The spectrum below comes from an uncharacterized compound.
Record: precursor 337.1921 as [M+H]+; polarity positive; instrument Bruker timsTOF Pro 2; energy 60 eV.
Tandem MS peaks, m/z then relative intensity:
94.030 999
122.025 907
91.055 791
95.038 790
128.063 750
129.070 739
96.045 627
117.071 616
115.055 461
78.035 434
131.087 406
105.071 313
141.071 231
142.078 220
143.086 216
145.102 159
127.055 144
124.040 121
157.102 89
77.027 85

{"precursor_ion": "C21H25N2O2+", "formula": "C21H24N2O2", "rdbe": "11", "groups": "amide, benzene ring, pyridine, piperidine", "smiles": "O=C(c1cc[nH]c(=O)c1)N1CCCC2(CCCCc3ccccc32)C1"}
